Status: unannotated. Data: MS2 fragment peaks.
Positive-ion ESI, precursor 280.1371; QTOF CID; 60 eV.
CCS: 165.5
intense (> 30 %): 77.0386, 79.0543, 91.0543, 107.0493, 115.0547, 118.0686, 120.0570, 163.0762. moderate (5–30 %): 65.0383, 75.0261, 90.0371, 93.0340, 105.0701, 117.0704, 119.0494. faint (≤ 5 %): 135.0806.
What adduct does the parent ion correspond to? [M+H]+
What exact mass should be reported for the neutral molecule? 279.1293
Major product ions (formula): 120.0570 C8H8O+; 91.0543 C7H7+; 77.0386 C6H5+
Propose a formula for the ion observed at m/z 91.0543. C7H7+
What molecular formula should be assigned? C15H21NO2S
Candidate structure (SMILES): CC(C)c1ccc(O)c(C(=O)N2CCCSCC2)c1
Record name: 4-(propan-2-yl)-2-(1,4-thiazepane-4-carbonyl)phenol
